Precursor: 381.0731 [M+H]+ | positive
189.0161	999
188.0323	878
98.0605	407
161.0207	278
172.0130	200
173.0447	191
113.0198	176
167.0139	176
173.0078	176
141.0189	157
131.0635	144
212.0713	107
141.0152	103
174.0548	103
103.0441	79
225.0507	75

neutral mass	380.0654
formula	C14H15F3N2O5S
fragments	189.0161 C8H4F3O2+, 172.0130 C8H3F3O+, 161.0207 C7H4F3O+, 141.0152 C7H3F2O+, 98.0605 C5H8NO+
rdbe	7
smiles	CC1(CNS(=O)(=O)c2ccc(C(=O)O)c(C(F)(F)F)c2)CCC(=O)N1
name	4-{[(2-methyl-5-oxopyrrolidin-2-yl)methyl]sulfamoyl}-2-(trifluoromethyl)benzoic acid
instrument	Bruker timsTOF Pro 2
collision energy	60 eV
ccs	202.2
